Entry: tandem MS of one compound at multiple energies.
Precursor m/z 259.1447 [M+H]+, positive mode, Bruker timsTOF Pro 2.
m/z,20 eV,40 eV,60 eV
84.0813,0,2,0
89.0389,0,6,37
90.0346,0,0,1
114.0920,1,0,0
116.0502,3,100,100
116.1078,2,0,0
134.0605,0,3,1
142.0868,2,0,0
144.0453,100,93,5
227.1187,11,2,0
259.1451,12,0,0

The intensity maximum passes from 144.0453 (C9H6NO+) at low energy to 116.0502 (C8H6N+) at high energy.
1. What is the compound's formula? C15H18N2O2
2. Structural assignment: COCC1CCCN1C(=O)c1cccc2cc[nH]c12
